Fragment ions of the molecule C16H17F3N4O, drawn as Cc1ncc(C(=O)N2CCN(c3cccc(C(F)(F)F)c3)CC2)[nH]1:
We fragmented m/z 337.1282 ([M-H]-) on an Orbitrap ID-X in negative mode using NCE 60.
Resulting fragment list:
41.998	18	CNO-
81.045	100	C4H5N2-
120.025	2	C7H3FN-
150.067	7	C7H8N3O-
160.037	89	C7H5F3N-
161.021	3
165.045	6
185.051	2
